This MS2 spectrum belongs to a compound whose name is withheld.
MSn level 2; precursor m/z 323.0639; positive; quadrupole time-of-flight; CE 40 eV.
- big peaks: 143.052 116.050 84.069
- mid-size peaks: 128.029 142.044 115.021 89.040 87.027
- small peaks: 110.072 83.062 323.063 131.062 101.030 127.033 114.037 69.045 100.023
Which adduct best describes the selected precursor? [M+H]+. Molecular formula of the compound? C13H14N4O2S2. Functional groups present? nitrile; sulfonamide; benzene ring. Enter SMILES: c1c(C#N)ccc(C)c1S(=O)(=O)Nc1nnc(C(C)C)s1. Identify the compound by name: 5-cyano-2-methyl-N-[5-(propan-2-yl)-1,3,4-thiadiazol-2-yl]benzene-1-sulfonamide.
